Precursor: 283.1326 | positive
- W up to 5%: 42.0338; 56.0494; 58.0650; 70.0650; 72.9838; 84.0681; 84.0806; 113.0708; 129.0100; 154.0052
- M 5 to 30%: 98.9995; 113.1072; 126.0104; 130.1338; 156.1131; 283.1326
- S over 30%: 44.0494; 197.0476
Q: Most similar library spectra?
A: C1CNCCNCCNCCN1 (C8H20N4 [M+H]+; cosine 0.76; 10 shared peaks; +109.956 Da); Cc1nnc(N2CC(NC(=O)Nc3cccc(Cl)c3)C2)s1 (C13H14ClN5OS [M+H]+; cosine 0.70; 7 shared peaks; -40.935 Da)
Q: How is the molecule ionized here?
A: [M+H]+
Q: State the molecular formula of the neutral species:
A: C13H19ClN4O
Q: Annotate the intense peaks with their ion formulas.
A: 197.0476 C9H10ClN2O+, 156.1131 C7H14N3O+, 130.1338 C6H16N3+, 126.0104 C6H5ClN+, 113.1072 C6H13N2+, 84.0806 C5H10N+, 56.0494 C3H6N+, 44.0494 C2H6N+
Q: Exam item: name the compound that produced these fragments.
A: 3-(4-Chlorophenyl)-1-[2-(piperazin-1-yl)ethyl]urea
Q: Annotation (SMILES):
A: O=C(NCCN1CCNCC1)Nc1ccc(Cl)cc1
Q: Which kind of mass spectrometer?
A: Orbitrap ID-X, MSn scans merged into one pseudo-MS2
Q: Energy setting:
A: stepped or merged NCE 20/30/40/60
